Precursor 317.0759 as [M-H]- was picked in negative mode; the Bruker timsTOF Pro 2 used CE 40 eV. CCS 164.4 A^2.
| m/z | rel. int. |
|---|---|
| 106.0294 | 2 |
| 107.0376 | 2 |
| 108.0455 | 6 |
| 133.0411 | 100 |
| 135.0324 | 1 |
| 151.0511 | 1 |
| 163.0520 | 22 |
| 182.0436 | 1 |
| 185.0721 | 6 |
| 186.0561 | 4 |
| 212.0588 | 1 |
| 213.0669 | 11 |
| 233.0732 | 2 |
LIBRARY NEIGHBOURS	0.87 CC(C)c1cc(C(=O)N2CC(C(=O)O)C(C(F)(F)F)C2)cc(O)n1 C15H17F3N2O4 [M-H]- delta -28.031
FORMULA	C13H13F3N2O4
FRAGMENTS	213.0669 C12H9N2O2-; 185.0721 C11H9N2O-; 133.0411 C7H5N2O-
NAME	(3S,4S)-1-(4-methyl-6-oxo-1,6-dihydropyridine-3-carbonyl)-4-(trifluoromethyl)pyrrolidine-3-carboxylic acid
SMILES	Cc1cc(=O)[nH]cc1C(=O)N1CC(C(=O)O)C(C(F)(F)F)C1
